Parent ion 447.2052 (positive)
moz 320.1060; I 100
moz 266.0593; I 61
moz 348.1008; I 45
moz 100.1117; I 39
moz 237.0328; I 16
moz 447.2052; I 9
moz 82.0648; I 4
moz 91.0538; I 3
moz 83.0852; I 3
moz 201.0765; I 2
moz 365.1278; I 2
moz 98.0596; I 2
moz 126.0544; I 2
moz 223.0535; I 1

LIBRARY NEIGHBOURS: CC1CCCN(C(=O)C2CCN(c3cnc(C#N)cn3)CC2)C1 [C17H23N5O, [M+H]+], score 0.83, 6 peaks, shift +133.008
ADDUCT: [M+H]+
CANDIDATE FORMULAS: C17H37Cl2N4O3P (-0.2 ppm), C22H30N4O4S (-1.9 ppm), C18H32ClN6O3P (+3.9 ppm); 89 CHNOPSFCl formulas within 5 ppm
FORMULA: C22H30N4O4S
SMILES: CCc1nc(-c2ccc(S(=O)(=O)N3CCC(C(=O)NC4CCCCC4)CC3)cc2)no1
NAME: N-CYCLOHEXYL-1-[4-(5-ETHYL-1,2,4-OXADIAZOL-3-YL)BENZENESULFONYL]PIPERIDINE-4-CARBOXAMIDE
INSTRUMENT: Orbitrap ID-X
COLLISION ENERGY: NCE 30%
